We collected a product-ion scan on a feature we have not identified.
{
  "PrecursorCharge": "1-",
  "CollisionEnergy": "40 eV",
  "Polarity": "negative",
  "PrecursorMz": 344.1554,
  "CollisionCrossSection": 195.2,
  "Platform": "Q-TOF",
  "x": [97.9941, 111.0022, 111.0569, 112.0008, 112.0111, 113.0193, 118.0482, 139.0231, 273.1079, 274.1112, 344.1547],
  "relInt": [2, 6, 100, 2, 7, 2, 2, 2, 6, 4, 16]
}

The [M-H]- assignment implies a neutral mass of 344.1554 + 1.0073 = 345.1627 Da.
Mass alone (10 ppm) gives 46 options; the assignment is C17H23N5OS, error +1.0 ppm, RDBE 9.
Peak-by-peak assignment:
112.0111 C4H4N2S-, loss of C13H18N3O
111.0022 C4H3N2S-, loss of C13H19N3O
Confirmed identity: 2-methyl-N-(4-{[4-(pyridin-2-yl)piperazin-1-yl]methyl}-1,3-thiazol-2-yl)propanamide, C17H23N5OS, CC(C)C(=O)Nc1nc(CN2CCN(c3ccccn3)CC2)cs1
